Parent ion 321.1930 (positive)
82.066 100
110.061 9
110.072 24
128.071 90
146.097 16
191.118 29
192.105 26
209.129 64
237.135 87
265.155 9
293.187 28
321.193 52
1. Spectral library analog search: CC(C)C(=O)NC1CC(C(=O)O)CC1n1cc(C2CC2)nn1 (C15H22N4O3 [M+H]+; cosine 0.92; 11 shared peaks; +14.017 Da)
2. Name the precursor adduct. [M+H]+
3. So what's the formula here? C16H24N4O3
4. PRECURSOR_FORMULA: C16H25N4O3+
5. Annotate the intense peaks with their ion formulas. 237.135 C11H17N4O2+; 146.097 C10H12N+; 128.071 C6H10NO2+; 110.072 C5H8N3+; 82.066 C5H8N+
6. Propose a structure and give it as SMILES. CC(C)CC(=O)NC1CC(C(=O)O)CC1n1cc(C2CC2)nn1
7. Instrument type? Bruker timsTOF Pro 2
8. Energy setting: 20/40/60 eV combined
9. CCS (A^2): 174.6
